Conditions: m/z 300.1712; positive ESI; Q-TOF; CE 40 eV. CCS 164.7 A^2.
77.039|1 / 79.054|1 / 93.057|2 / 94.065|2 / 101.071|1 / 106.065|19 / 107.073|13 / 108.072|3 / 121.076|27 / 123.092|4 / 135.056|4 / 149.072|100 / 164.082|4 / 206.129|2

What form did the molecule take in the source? [M+H]+. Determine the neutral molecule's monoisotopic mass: 299.1634. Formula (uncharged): C17H21N3O2. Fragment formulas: 149.072 C8H9N2O+, 121.076 C7H9N2+, 106.065 C7H8N+. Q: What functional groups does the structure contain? urea, benzene ring, pyridine. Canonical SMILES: Cc1ccc(CNC(=O)NCC(C)Oc2ccccc2)cn1.
